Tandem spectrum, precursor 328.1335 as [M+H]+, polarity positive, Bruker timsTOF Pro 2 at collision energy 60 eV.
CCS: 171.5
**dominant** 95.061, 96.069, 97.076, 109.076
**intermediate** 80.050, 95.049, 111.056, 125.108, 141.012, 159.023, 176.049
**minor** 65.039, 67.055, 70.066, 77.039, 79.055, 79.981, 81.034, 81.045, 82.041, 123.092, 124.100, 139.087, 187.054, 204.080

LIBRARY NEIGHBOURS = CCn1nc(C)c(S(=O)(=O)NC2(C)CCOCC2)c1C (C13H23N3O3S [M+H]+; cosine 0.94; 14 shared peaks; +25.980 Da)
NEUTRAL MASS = 327.1253
FORMULA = C14H21N3O4S
SMILES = CCn1nc(C)c(S(=O)(=O)NC(COC)c2ccco2)c1C
